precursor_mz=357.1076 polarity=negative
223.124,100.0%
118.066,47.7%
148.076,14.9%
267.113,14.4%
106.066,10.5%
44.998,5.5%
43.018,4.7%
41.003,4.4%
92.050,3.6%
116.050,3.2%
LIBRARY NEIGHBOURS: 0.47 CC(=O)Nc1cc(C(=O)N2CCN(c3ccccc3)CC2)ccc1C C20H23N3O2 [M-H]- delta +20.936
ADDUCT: [M+HCOO]-
FORMULA: C17H16N2O4
FRAGMENTS: 223.124 C15H15N2-; 148.076 C9H10NO-; 118.066 C8H8N-
GROUPS: carbamate, benzene ring
NAME: (2-oxo-3-phenyl-1,3-oxazolidin-5-yl)methyl phenylcarbamate
SMILES: O=C(Nc1ccccc1)OCC1CN(c2ccccc2)C(=O)O1
INSTRUMENT: Orbitrap ID-X
COLLISION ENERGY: merged NCE 15/20/60
